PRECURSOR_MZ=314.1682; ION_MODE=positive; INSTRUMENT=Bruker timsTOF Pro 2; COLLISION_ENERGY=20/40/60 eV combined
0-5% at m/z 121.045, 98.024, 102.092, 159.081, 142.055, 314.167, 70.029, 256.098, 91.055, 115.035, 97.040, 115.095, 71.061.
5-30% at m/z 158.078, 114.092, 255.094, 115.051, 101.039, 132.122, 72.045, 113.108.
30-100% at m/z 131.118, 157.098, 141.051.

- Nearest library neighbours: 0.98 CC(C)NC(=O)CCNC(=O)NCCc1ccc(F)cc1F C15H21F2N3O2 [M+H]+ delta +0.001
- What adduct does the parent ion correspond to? [M+H]+
- Which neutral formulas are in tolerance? C15H21F2N3O2 (+2.4 ppm), C12H28ClN3O2S (+5.9 ppm), C12H25F2N3O2S (-8.4 ppm); 25 CHNOPSFCl formulas within 10 ppm
- Formula: C15H21F2N3O2
- Product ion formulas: 158.078 C8H10F2N+; 157.098 C7H13N2O2+; 141.051 C8H7F2+; 131.118 C6H15N2O+; 114.092 C6H12NO+
- Structural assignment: CC(C)NC(=O)CCNC(=O)NCCc1cccc(F)c1F
